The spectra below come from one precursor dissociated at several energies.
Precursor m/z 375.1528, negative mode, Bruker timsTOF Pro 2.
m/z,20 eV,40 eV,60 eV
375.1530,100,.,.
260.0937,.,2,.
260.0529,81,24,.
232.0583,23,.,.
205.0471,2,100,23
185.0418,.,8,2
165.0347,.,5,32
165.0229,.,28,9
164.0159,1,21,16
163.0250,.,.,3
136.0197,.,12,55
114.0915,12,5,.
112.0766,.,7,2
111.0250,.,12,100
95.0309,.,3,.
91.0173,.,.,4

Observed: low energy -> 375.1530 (C20H21F2N2O3-) base peak; high energy -> 111.0250 (C6H4FO-) base peak.
ADDUCT: [M-H]-
FORMULA: C20H22F2N2O3
SMILES: CCC1COCCN1C(=O)NCc1ccc(Oc2ccccc2F)c(F)c1
